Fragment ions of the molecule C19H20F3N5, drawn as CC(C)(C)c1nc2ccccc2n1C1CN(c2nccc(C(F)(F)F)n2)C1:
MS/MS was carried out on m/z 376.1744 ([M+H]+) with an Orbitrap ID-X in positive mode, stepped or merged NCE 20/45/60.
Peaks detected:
165.027 290
174.027 140
182.052 39
192.038 245
201.138 44
202.059 637
376.174 999
